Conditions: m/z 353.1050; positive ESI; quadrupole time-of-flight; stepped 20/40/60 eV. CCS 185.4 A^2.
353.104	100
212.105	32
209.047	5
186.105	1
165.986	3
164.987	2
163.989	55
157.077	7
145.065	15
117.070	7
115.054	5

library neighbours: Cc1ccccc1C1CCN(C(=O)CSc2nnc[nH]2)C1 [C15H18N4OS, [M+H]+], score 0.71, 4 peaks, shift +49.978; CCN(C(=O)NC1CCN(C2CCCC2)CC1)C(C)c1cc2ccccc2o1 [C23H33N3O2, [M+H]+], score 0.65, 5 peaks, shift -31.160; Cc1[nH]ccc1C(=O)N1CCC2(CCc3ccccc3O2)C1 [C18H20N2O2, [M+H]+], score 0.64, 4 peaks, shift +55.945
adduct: [M+Na]+
neutral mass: 330.1150
candidate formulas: C16H18N4O2S (+2.2 ppm), C18H19ClN2O2 (+6.9 ppm), C17H19N2O3P (+7.4 ppm), C15H23Cl2F3 (+8.8 ppm), C20H20ClFO (-8.8 ppm); 68 CHNOPSFCl formulas within 10 ppm
formula: C16H18N4O2S
fragments: 212.105 C12H15NNaO+, 209.047 C6H10N4NaOS+, 163.989 C4H3N3NaOS+, 117.070 C9H9+, 115.054 C9H7+
groups: urea; benzene ring; furan
smiles: CCN(C(=O)Nc1nnc(C)s1)C(C)c1cc2ccccc2o1
name: 3-[1-(1-benzofuran-2-yl)ethyl]-3-ethyl-1-(5-methyl-1,3,4-thiadiazol-2-yl)urea
